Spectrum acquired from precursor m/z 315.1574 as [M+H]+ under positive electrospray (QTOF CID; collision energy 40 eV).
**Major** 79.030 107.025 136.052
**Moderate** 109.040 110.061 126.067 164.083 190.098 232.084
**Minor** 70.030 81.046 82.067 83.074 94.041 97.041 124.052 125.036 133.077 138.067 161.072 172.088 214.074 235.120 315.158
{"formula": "C15H18N6O2", "smiles": "COc1ccnc(NC2CCN(C(=O)c3cnccn3)CC2)n1"}
